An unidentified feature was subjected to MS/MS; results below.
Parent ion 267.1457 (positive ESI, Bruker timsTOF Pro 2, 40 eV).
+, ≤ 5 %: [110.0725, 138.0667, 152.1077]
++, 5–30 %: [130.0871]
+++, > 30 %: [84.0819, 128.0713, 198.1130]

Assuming [M+H]+, subtracting the adduct gives 267.1457 - 1.0073 = 266.1384 Da for the neutral.
Neutral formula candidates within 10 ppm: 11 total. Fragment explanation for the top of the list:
C12H18N4O3 +2.0 ppm, 100%
C9H19FN4O4 -2.3 ppm, 99%
C10H20F2N4S +2.8 ppm, 76%
C7H19ClN8O +5.2 ppm, 73%
C10H15FN8 -7.3 ppm, 75%
Tie-break: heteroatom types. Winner C12H18N4O3 (+2.0 ppm, RDBE 6); runner-up C9H19FN4O4 needs more element kinds.
Taking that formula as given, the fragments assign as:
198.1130 C10H16NO3+, loss of C2H3N3
152.1077 C9H14NO+, loss of C3H5N3O2
130.0871 C6H12NO2+, loss of C6H7N3O
128.0713 C6H10NO2+, loss of C6H9N3O
84.0819 C5H10N+, loss of C7H9N3O3; tetrahydropyridinium (piperidine type)
The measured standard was (2R)-1-[4-(1H-1,2,4-triazol-1-yl)butanoyl]piperidine-2-carboxylic acid (C12H18N4O3), SMILES O=C(O)C1CCCCN1C(=O)CCCn1cncn1.
Spatial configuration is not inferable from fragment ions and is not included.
